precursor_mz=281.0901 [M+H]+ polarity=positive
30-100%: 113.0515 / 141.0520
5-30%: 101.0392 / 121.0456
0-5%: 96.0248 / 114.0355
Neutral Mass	280.0823
Candidate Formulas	C14H11F3N2O (+1.7 ppm), C12H16N4S2 (+4.2 ppm), C16H12N2O3 (-7.0 ppm); 36 CHNOPSFCl formulas within 10 ppm
Formula	C14H11F3N2O
Precursor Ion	C14H12F3N2O+
Smiles	CC(C(=O)Nc1ccncc1F)c1c(F)cccc1F
Instrument	Bruker timsTOF Pro 2
Collision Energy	40 eV
Ccs	160.2
